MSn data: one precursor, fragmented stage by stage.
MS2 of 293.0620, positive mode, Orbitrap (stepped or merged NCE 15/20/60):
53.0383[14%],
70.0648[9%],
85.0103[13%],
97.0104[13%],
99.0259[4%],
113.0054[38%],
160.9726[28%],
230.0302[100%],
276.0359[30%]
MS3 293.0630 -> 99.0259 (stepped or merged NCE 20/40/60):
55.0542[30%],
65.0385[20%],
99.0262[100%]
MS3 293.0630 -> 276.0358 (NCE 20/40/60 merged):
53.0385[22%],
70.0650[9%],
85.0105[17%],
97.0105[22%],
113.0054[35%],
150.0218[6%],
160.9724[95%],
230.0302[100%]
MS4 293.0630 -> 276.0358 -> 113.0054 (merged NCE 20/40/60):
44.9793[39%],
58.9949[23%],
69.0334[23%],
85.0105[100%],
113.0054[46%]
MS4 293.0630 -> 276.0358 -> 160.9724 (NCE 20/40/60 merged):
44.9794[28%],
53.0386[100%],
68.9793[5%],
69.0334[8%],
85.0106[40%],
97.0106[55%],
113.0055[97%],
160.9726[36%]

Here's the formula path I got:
C10H17N2O4S2+ -(C5H10N2O4S)-> C5H7S+
C10H17N2O4S2+ -(H3N)-> C10H14NO4S2+ -(C5H9NO2)-> C5H5O2S2+
Precursor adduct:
[M+NH4]+
Formula:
C10H13NO4S2
Annotated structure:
Cc1ccc(S(=O)(=O)N2CCCC2C(=O)O)s1
Compound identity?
1-[(5-methylthiophen-2-yl)sulfonyl]pyrrolidine-2-carboxylic acid
